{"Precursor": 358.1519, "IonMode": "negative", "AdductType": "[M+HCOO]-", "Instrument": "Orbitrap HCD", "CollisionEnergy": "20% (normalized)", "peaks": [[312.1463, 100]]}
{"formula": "C16H19N5O2", "smiles": "CNC(=O)C1CCCCN1C(=O)c1cccc(-c2ncn[nH]2)c1"}
